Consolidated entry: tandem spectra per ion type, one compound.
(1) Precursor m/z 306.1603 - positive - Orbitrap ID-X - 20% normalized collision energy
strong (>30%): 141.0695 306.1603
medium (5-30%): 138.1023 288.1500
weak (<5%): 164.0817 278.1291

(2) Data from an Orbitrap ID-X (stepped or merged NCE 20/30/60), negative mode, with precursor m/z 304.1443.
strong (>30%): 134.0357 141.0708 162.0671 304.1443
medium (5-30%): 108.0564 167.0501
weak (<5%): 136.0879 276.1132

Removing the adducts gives 305.1530 from 306.1603 as [M+H]+; 305.1516 from 304.1443 as [M-H]-.
- Top-ranked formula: C19H19N3O
- Give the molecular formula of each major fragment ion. from the [M-H]- precursor, 167.0501 C12H7O-, 162.0671 C8H8N3O-, 141.0708 C11H9-, 134.0357 C6H4N3O-, 108.0564 C5H6N3-
- What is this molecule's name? CDK5 inhibitor 20-223
- Give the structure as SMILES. O=C(Cc1ccc2ccccc2c1)Nc1cc(C2CCC2)[nH]n1
